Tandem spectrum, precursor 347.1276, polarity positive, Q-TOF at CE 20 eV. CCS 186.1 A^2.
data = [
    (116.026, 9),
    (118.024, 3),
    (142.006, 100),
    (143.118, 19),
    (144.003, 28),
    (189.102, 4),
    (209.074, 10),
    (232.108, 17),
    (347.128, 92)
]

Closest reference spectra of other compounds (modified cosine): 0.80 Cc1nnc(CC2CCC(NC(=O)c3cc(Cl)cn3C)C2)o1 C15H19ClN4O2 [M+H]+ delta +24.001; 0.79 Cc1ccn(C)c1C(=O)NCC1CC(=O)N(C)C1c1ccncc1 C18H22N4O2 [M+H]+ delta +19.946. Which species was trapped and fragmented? [M+H]+. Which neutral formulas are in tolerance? C17H19ClN4O2 (+1.9 ppm), C16H23ClO6 (+5.8 ppm), C18H14N6O2 (+7.2 ppm); 89 CHNOPSFCl formulas within 10 ppm. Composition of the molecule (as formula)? C17H19ClN4O2. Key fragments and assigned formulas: 232.108 C12H14N3O2+; 189.102 C11H13N2O+; 142.006 C6H5ClNO+; 116.026 C5H7ClN+. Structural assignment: CN1C(=O)CC(CNC(=O)c2cc(Cl)cn2C)C1c1ccncc1.
